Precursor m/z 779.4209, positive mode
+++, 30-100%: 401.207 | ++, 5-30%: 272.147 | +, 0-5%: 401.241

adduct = [2M+Na]+
formula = C21H26N6O
groups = amide; secondary amine; benzene ring; indole; pyrrolidine; pyrimidine
smiles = CNC(=O)c1nc(C)c(C)c(N2CCC(NCc3cccc4cc[nH]c34)C2)n1
name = 4-[(3R)-3-{[(1H-indol-7-yl)methyl]amino}pyrrolidin-1-yl]-N,5,6-trimethylpyrimidine-2-carboxamide
instrument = Bruker timsTOF Pro 2
collision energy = 40 eV
ccs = 272.6
